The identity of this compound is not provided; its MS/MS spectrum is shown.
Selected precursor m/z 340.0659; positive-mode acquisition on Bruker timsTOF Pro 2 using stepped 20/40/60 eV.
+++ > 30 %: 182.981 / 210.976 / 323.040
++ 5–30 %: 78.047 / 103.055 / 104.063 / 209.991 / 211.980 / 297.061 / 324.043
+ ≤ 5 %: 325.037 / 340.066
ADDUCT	[M+H]+
NEUTRAL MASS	339.0582
FRAGMENTS	323.040 C14H16BrN2O2+; 297.061 C13H18BrN2O+; 210.976 C9H8BrO+; 209.991 C9H9BrN+; 182.981 C8H8Br+; 104.063 C8H8+; 103.055 C8H7+
FORMULA	C14H18BrN3O2
SMILES	Cc1cc(C)c(Br)c(C(=O)NC2CCN(C(N)=O)C2)c1
